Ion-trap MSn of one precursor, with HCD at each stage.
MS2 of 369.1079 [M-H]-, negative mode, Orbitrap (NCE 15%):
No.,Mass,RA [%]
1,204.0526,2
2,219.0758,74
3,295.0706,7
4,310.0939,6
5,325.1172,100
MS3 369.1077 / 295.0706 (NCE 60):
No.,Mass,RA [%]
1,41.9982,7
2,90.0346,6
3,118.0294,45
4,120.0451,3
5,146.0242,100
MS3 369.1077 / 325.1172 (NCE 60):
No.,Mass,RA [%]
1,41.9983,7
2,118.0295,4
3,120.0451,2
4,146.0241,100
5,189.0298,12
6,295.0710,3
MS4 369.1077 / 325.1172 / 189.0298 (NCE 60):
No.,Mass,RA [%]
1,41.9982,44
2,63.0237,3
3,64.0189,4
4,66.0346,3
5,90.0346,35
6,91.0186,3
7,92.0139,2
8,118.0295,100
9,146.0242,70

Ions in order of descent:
C19H17N2O6-, minus C3H6O2 gives C16H11N2O4-
C19H17N2O6-, minus CO2 gives C18H17N2O4-
Formula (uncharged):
C19H18N2O6
Give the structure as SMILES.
Oc1ccc(C(NC(=O)c2cc3c(OC)ccc(OC)c3[nH]2)C(=O)O)cc1
What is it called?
(2R)-(((4,7-dimethoxy-1H-indol-2-yl)carbonyl)amino)(4-hydroxyphenyl)ethanoic acid
